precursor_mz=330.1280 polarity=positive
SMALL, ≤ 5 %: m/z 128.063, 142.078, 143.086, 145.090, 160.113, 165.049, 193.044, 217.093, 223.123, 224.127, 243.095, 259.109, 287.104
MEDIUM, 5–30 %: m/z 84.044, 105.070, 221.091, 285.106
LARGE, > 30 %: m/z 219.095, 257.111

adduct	[M+H]+
candidate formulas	C13H22ClF2NO4 (+0.6 ppm), C17H19N3O2S (+2.8 ppm), C10H16FN9OS (+7.5 ppm), C10H20FN3O8 (-8.3 ppm); 53 CHNOPSFCl formulas within 10 ppm
formula	C17H19N3O2S
fragments	257.111 C15H17N2S+, 219.095 C12H15N2S+, 84.044 C4H6NO+
name	(2R)-N-{4-methyl-5-[(4-methylphenyl)methyl]-1,3-thiazol-2-yl}-5-oxopyrrolidine-2-carboxamide
smiles	Cc1ccc(Cc2sc(NC(=O)C3CCC(=O)N3)nc2C)cc1
instrument	Bruker timsTOF Pro 2
collision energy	40 eV
ccs	185.6
